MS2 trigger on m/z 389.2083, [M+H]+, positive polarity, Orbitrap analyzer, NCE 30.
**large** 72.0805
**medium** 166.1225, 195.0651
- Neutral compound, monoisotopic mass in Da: 388.1998
- Formula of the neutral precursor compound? C21H28N2O5
- PRECURSOR_FORMULA: C21H29N2O5+
- Which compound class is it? Benzoic acids and derivatives
- What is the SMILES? COc1cc(C(=O)NCc2ccc(OCCN(C)C)cc2)cc(OC)c1OC
- Proper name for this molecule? trimethobenzamide
